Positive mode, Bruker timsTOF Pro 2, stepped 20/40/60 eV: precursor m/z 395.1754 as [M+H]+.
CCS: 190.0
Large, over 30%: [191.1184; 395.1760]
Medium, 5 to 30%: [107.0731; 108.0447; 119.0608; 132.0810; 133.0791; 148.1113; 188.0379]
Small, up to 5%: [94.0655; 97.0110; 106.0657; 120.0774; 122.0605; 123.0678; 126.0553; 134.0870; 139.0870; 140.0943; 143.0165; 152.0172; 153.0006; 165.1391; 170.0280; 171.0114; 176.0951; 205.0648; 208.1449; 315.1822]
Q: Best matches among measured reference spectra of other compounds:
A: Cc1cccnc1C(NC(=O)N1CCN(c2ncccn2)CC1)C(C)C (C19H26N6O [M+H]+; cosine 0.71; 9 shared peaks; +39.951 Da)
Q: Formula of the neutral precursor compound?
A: C18H26N4O4S
Q: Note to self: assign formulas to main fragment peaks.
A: 191.1184 C11H15N2O+; 188.0379 C7H10NO3S+; 176.0951 C10H12N2O+; 148.1113 C10H14N+; 132.0810 C9H10N+; 119.0608 C7H7N2+; 108.0447 C6H6NO+; 107.0731 C7H9N+
Q: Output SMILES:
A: CC(C)(C)c1ccncc1CNC(=O)N1CC2(C1)C(C(N)=O)CCS2(=O)=O
